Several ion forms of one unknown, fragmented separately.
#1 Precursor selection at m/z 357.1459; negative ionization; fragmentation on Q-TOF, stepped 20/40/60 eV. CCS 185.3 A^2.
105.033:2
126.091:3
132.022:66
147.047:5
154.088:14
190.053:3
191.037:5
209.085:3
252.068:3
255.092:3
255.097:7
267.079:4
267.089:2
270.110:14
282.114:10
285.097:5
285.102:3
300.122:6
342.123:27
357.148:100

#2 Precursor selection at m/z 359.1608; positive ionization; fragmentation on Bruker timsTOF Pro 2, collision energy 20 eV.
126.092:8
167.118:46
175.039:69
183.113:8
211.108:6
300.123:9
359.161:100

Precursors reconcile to 358.1532 from 357.1459 as [M-H]-, 358.1535 from 359.1608 as [M+H]+.
Determine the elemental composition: C19H22N2O5
Fragment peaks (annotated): from the [M-H]- precursor, 342.123 C18H18N2O5-; 300.122 C17H18NO4-; 282.114 C17H16NO3-; 154.088 C8H12NO2-; 132.022 C8H4O2-
Which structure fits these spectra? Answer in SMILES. CNC(=O)C12CCOCC1CN(C(=O)c1coc3ccc(OC)cc13)C2
